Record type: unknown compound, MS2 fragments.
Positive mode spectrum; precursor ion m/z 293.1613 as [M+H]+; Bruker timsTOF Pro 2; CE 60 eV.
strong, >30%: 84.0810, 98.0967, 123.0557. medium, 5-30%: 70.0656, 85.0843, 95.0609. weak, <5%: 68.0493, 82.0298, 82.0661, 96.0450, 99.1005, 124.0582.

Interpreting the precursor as [M+H]+ gives M = 293.1613 - 1.0073, i.e. 292.1540 Da.
Formula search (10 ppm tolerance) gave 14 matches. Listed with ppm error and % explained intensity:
C14H20N4O3 +1.7 ppm, 96%
C8H21N8O2P +5.2 ppm, 94%
C12H17FN8 -6.8 ppm, 93%
Coverage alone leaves C14H20N4O3 and C8H21N8O2P tied. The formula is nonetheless C14H20N4O3 (+1.7 ppm, RDBE 7).
Fragment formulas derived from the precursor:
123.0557 C6H7N2O+, loss of C8H14N2O2
98.0967 C6H12N+, loss of C8H9N3O3
96.0450 C5H6NO+, loss of C9H15N3O2
95.0609 C5H7N2+, loss of C9H14N2O3
84.0810 C5H10N+, loss of C9H11N3O3
70.0656 C4H8N+, loss of C10H13N3O3
68.0493 C4H6N+, loss of C10H15N3O3
Substructure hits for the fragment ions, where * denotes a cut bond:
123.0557 *c1nc(C)c(C)[nH]c1=O
96.0450 *CCCCNC(*)=O
70.0656 *CCCCN*
68.0493 *CCCCN*
The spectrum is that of N,5,6-trimethyl-3-oxo-N-(2-oxoazepan-3-yl)-3,4-dihydropyrazine-2-carboxamide, C14H20N4O3, SMILES Cc1nc(C(=O)N(C)C2CCCCNC2=O)c(=O)[nH]c1C.
